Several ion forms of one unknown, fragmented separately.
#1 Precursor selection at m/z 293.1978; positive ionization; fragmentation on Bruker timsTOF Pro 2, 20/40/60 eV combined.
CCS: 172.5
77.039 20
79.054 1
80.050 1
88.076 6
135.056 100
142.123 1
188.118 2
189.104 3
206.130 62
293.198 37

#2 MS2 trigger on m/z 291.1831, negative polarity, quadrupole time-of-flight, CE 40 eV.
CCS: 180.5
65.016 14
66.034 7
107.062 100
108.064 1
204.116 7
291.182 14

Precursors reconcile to 292.1905 from 293.1978 as [M+H]+; 292.1904 from 291.1831 as [M-H]-.
Formula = C15H24N4O2
Fragments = from the [M+H]+ precursor, 206.130 C11H16N3O+; 189.104 C11H13N2O+; 135.056 C7H7N2O+; 88.076 C4H10NO+
Smiles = CC(C)(CNC(=O)c1cc(C2CC2)[nH]n1)N1CCOCC1
